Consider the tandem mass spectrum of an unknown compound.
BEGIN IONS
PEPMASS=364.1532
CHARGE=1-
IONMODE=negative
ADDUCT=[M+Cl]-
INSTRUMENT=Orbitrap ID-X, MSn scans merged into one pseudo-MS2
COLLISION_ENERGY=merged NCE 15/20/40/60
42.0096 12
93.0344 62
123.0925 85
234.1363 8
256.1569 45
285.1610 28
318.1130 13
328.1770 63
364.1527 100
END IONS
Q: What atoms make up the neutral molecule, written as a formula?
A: C17H23N5O2
Q: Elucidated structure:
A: CC(Oc1ccccc1)C(=O)NCc1nnnn1C1CCCCC1
